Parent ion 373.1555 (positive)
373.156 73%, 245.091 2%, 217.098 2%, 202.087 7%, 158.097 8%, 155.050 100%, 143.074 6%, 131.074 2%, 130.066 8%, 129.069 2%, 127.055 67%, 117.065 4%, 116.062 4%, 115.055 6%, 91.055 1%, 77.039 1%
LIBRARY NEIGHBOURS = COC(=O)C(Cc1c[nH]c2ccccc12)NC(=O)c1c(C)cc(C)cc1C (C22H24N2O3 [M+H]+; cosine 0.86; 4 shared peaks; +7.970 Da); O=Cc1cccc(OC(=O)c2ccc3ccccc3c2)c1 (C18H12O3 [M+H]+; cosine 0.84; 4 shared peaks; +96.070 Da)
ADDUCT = [M+H]+
CANDIDATE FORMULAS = C10H19F3N8O4 (+0.2 ppm), C23H20N2O3 (+2.2 ppm), C12H22F2N4O7 (+6.9 ppm); 98 CHNOPSFCl formulas within 10 ppm
FORMULA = C23H20N2O3
SMILES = O=C(c1cccc2ccccc12)N1CCc2c(cccc2N2CCOC2=O)C1
INSTRUMENT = Bruker timsTOF Pro 2
COLLISION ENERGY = 20/40/60 eV combined
CCS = 188.1
